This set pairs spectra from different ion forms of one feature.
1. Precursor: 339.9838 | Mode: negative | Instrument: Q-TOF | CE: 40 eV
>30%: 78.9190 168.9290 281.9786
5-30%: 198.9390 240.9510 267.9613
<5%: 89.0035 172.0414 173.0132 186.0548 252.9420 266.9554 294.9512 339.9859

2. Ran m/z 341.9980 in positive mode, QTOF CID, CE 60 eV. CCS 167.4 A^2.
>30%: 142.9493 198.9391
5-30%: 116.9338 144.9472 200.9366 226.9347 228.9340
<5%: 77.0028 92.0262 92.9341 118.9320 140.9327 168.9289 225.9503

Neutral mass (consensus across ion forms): 340.9911 from 339.9838 as [M-H]-; 340.9907 from 341.9980 as [M+H]+
- Assigned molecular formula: C13H12BrNO5
- Fragment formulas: from the [M+H]+ precursor, 226.9347 C8H4BrO3+; 198.9391 C7H4BrO2+; 168.9289 C6H2BrO+; 142.9493 C5H4Br+
- SMILES: CC1(NC(=O)c2cc(Br)c3c(c2)OCO3)CCOC1=O
- Compound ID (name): 7-bromo-N-(3-methyl-2-oxooxolan-3-yl)-1,3-dioxaindane-5-carboxamide
